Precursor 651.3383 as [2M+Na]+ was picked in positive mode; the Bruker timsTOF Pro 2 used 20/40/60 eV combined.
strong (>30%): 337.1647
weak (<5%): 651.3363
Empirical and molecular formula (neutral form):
C17H22N4O2
